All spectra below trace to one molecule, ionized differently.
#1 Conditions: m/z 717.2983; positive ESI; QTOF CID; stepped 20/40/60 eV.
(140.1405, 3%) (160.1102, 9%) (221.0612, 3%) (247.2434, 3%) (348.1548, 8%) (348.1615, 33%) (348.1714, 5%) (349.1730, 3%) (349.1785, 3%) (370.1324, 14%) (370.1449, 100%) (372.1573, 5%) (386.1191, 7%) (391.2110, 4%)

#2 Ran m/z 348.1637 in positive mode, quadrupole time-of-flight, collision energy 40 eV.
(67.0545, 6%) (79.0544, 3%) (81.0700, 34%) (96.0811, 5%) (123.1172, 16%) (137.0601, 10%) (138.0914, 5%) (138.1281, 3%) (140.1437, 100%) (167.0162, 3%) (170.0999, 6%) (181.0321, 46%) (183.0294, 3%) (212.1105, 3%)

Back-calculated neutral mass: 347.1545 from 717.2983 as [2M+Na]+; 347.1564 from 348.1637 as [M+H]+.
1. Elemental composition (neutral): C19H25NO3S
2. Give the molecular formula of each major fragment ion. from the [M+H]+ precursor, 181.0321 C9H9O2S+; 140.1437 C9H18N+; 137.0601 C8H9O2+; 123.1172 C9H15+; 81.0700 C6H9+
3. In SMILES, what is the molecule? O1CCOc2ccc(SCC(=O)N3CCCC4CCCCC43)cc21
